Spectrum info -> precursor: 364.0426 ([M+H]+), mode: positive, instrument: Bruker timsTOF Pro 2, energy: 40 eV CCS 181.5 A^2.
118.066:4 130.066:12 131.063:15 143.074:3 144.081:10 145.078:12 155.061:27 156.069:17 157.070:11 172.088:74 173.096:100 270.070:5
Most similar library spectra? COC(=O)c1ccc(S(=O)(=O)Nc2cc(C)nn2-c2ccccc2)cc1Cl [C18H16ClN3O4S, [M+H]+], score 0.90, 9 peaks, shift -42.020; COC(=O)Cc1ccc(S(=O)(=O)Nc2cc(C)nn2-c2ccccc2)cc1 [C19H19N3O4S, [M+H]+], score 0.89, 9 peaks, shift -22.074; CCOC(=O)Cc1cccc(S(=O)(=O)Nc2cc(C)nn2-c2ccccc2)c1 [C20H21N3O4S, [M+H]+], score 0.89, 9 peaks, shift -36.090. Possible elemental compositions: C15H13N3O4S2 (+1.6 ppm), C10H11ClF5N5S (+2.6 ppm), C18H4F3N5O (-4.1 ppm); 139 CHNOPSFCl formulas within 10 ppm. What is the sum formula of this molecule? C15H13N3O4S2. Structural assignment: c1(S(=O)(=O)Nc2cc(C)n(-c3ccccc3)n2)ccc(C(=O)O)s1.
